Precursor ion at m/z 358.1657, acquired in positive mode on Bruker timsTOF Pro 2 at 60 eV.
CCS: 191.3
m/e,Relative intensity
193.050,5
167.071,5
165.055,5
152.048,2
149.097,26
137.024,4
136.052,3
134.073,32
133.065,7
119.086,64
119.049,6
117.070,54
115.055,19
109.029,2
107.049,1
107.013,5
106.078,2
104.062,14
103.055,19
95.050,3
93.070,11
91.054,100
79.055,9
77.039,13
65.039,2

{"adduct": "[M+H]+", "formula": "C20H23NO5", "groups": "amide, methoxy, benzene ring", "smiles": "c1(C(C)NC(=O)c2cc(OC)c3c(c2)OCCO3)cc(C)ccc1OC", "name": "8-methoxy-N-[1-(2-methoxy-5-methylphenyl)ethyl]-2,3-dihydro-1,4-benzodioxine-6-carboxamide"}
